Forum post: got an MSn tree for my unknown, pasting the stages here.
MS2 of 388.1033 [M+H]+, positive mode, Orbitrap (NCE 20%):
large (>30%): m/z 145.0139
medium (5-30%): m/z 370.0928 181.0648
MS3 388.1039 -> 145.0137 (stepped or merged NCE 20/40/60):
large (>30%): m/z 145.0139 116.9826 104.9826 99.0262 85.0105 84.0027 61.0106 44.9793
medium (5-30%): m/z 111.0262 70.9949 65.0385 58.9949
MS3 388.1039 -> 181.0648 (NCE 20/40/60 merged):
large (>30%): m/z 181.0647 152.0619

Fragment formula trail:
C20H22NO3S2+ -(C14H13NO3)-> C6H9S2+
C20H22NO3S2+ -(C7H13NO2S2)-> C13H9O+
Q: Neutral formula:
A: C20H21NO3S2
Q: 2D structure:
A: O=C(NCC1(O)CSCCSC1)C1c2ccccc2Oc2ccccc21
